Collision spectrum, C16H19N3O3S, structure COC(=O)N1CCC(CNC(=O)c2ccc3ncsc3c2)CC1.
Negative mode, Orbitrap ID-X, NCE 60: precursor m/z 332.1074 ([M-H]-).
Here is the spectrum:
| Mass | Intensity | Ion |
| ----- | ----- | ----- |
| 41.998 | 158 | CNO- |
| 111.024 | 29 |  |
| 125.027 | 75 |  |
| 126.011 | 29 |  |
| 134.006 | 999 | C7H4NS- |
| 188.989 | 69 |  |
| 218.027 | 45 |  |
